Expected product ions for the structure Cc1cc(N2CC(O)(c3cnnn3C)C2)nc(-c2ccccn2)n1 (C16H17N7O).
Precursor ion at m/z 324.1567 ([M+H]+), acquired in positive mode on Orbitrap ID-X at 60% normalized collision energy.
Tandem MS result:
peak(96.044, 18)
peak(105.045, 100) C6H5N2+
peak(106.065, 13)
peak(110.060, 13)
peak(129.045, 32)
peak(158.071, 15) C9H8N3+
peak(170.071, 76) C10H8N3+
peak(172.087, 13) C10H10N3+
peak(185.095, 14)
peak(199.098, 33) C11H11N4+
peak(210.103, 18) C13H12N3+
peak(213.114, 14) C12H13N4+
